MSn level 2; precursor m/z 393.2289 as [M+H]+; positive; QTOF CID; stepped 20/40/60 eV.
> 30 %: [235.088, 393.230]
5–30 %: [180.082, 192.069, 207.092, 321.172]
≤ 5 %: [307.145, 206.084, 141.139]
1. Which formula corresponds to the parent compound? C23H28N4O2
2. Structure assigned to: 2-methyl-2-{4-[1-(3-methylphenyl)-1H-1,3-benzodiazole-5-carbonyl]piperazin-1-yl}propan-1-ol
3. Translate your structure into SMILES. Cc1cccc(-n2cnc3cc(C(=O)N4CCN(C(C)(C)CO)CC4)ccc32)c1
